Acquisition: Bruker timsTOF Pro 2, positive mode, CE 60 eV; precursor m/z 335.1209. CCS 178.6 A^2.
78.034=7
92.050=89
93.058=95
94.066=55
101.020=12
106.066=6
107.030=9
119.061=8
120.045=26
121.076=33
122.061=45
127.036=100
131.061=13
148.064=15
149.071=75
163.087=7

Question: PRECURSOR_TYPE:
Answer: [M+H]+
Question: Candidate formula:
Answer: C17H16F2N2O3
Question: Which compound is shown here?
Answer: 3-{N-[(3,4-difluorophenyl)methyl]-1-(6-methylpyridin-3-yl)formamido}propanoic acid
Question: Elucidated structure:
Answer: Cc1ccc(C(=O)N(CCC(=O)O)Cc2ccc(F)c(F)c2)cn1
